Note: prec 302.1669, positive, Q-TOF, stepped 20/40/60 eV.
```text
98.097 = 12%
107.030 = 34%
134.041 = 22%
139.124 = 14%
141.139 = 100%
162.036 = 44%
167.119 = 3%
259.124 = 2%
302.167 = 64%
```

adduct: [M+H]+
formula: C17H20FN3O
fragments: 162.036 C9H5FNO+, 141.139 C8H17N2+, 139.124 C8H15N2+, 134.041 C8H5FN+, 98.097 C6H12N+
smiles: O=C(c1cc2c(F)cccc2[nH]1)N1CCN2CCCCC2C1
